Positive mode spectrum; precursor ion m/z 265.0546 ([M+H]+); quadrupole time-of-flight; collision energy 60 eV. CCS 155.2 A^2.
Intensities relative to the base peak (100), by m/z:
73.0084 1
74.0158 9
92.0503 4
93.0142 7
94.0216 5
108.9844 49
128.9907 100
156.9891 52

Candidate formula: C13H10ClFN2O
Groups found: amide, benzene ring, pyridine, aryl fluoride, aryl chloride
Molecule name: 4-chloro-2-fluoro-N-[(pyridin-2-yl)methyl]benzamide
Structure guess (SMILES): O=C(NCc1ccccn1)c1ccc(Cl)cc1F
